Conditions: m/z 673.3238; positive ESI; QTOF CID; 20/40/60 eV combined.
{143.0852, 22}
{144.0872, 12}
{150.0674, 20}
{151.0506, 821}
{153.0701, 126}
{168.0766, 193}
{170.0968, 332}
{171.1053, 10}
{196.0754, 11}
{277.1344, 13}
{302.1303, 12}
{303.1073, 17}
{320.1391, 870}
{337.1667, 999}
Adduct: [2M+H]+
Formula: C19H20N4O2
Fragments: 337.1667 C19H21N4O2+, 320.1391 C19H18N3O2+, 170.0968 C12H12N+, 168.0766 C7H10N3O2+, 151.0506 C7H7N2O2+
Smiles: NCC(NC(=O)c1cc2n(n1)CCCO2)c1ccc2ccccc2c1
